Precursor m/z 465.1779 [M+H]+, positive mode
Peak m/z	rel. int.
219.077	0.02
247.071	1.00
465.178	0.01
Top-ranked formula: C24H24N4O6. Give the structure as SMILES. COC(=O)C(Cc1c[nH]c2ccccc12)NC(=O)Cn1cnc2cc(OC)c(OC)cc2c1=O. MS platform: Orbitrap ID-X. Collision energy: NCE 20.
